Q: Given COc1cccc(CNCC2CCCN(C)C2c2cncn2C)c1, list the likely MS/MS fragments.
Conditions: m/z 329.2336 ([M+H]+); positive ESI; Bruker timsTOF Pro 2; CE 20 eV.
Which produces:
mass      RA
-------------------
329.2351  611
298.1919  32
192.1507  31
180.1503  999
150.0925  61
121.0654  27
110.0973  255
98.0973   214
83.0614   44
Ion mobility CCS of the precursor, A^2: 175.6
